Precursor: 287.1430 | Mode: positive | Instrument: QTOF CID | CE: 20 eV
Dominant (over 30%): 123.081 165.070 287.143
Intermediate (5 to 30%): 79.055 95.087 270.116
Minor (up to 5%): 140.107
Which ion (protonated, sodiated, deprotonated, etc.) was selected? [M+H]+. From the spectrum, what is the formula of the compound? C13H22N2O3S. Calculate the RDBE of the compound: 4. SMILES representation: NS(=O)(=O)CC1CCCN1C(=O)C1C2CCCCC21. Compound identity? (1-{bicyclo[4.1.0]heptane-7-carbonyl}pyrrolidin-2-yl)methanesulfonamide.
